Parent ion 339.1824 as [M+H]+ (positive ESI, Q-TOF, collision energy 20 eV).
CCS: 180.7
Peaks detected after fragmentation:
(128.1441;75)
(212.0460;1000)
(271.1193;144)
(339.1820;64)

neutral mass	338.1743
precursor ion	C19H23N4O2+
fragments	271.1193 C14H15N4O2+, 212.0460 C11H6N3O2+, 128.1441 C8H18N+
formula	C19H22N4O2
rdbe	11
groups	amide, benzene ring, pyrazole, pyrimidine
smiles	CC(C)N(CC1CC1C)C(=O)c1c[nH]n2c1nc(=O)c1ccccc12
name	N-[(2-methylcyclopropyl)methyl]-5-oxo-N-(propan-2-yl)-1H,5H-pyrazolo[1,5-a]quinazoline-3-carboxamide
